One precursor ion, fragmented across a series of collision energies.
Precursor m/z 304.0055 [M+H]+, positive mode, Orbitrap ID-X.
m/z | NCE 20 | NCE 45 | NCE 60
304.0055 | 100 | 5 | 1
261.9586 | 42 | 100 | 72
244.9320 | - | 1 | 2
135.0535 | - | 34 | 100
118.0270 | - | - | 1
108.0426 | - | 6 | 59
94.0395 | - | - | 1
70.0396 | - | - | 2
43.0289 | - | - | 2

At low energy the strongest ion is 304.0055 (C8H11IN5+), but at high energy 135.0535 (C5H5N5+) outgrows it.
Can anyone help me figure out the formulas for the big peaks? 261.9586 C5H5IN5+, 135.0535 C5H5N5+. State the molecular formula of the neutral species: C8H10IN5. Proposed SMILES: CC(C)n1nc(I)c2c(N)ncnc21.
